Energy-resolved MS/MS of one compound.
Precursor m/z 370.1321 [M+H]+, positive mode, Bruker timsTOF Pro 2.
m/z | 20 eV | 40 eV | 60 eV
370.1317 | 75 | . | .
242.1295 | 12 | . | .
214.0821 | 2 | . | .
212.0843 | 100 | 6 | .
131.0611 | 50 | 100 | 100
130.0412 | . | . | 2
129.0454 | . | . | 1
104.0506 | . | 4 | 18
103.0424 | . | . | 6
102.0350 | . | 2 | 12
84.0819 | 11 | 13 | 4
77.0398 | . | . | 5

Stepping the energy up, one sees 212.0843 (C11H15ClNO+) lose its lead to 131.0611 (C8H7N2+).
Question: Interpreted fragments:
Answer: 242.1295 C14H16N3O+, 212.0843 C11H15ClNO+, 131.0611 C8H7N2+, 104.0506 C7H6N+, 102.0350 C7H4N+, 84.0819 C5H10N+
Question: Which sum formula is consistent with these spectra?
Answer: C20H20ClN3O2
Question: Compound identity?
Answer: 3-({2-[4-(2-chlorophenoxy)piperidin-1-yl]-2-oxoethyl}amino)benzonitrile
Question: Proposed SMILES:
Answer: N#Cc1cccc(NCC(=O)N2CCC(Oc3ccccc3Cl)CC2)c1
